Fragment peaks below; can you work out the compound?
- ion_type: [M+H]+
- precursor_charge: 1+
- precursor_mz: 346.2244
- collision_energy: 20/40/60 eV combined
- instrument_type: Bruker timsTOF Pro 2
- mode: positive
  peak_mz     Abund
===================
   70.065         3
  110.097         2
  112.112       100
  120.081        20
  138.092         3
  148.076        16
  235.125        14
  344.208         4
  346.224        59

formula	C18H27N5O2
smiles	CC1(C)CCN(CC(=O)N2CCN(c3ncccc3C(N)=O)CC2)C1
